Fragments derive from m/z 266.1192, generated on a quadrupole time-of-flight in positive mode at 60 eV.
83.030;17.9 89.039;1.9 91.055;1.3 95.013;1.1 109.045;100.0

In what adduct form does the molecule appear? [M+H]+. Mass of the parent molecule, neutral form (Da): 265.1114. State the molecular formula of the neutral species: C14H16FNO3. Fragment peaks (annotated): 109.045 C7H6F+. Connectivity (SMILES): CC(Cc1ccccc1F)NC(=O)C1(C(=O)O)CC1. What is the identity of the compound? 1-{[1-(2-fluorophenyl)propan-2-yl]carbamoyl}cyclopropane-1-carboxylic acid.
